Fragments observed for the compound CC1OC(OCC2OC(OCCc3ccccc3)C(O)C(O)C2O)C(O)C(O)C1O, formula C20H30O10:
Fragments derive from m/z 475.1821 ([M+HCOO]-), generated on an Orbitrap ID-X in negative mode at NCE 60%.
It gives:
large: [44.998 [CHO2-] / 59.013 [C2H3O2-] / 73.029 [C3H5O2-]]
medium: [71.014 [C3H3O2-] / 85.029 [C4H5O2-] / 87.008 [C3H3O3-] / 87.045 [C4H7O2-] / 89.024 [C3H5O3-] / 101.024 [C4H5O3-] / 115.040 [C5H7O3-] / 131.035 [C5H7O4-] / 143.035 [C6H7O4-]]
small: [57.034 [C3H5O-] / 103.040 [C4H7O3-] / 125.024 [C6H5O3-]]
